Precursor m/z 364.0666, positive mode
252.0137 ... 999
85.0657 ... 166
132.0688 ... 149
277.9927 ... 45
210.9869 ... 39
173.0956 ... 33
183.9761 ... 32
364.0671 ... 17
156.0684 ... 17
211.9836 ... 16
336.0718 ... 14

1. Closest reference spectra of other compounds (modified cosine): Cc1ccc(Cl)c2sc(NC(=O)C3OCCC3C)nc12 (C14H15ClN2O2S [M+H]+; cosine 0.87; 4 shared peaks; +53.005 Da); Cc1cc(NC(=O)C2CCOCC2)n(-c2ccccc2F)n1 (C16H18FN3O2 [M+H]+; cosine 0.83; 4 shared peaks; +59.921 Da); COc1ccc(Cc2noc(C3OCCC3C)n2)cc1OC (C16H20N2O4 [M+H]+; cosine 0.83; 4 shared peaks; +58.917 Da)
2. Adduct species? [M+H]+
3. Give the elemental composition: C16H18BrN3O2
4. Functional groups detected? amide, benzene ring, pyrazole, aryl bromide
5. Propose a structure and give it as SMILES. Cc1cc(NC(=O)C2(C)CCCO2)n(-c2cccc(Br)c2)n1
6. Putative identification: N-[1-(3-bromophenyl)-3-methyl-1H-pyrazol-5-yl]-2-methyloxolane-2-carboxamide
7. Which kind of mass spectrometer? Bruker timsTOF Pro 2
8. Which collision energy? 40 eV
9. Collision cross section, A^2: 176.8
